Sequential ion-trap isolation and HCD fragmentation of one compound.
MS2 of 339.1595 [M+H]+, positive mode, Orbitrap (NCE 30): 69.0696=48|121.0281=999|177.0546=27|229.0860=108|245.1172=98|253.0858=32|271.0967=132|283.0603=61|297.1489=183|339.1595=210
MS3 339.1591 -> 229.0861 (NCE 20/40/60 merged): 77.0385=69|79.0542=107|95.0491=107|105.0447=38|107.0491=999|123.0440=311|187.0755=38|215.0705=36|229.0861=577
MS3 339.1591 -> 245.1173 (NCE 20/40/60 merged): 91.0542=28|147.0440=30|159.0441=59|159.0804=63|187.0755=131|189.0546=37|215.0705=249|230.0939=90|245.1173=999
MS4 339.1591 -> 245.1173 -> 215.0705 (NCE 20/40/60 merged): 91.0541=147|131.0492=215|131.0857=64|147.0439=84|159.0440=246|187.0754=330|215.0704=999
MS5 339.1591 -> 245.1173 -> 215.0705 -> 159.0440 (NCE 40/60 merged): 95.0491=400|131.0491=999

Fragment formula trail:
C21H23O4+ -(C7H10O)-> C14H13O3+
formula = C21H22O4
class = Linear 1,3-diarylpropanoids / Chalcones and dihydrochalcones
smiles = C=CC(C)(C)c1cc(C=CC(=O)c2ccc(OC)cc2)c(O)cc1O
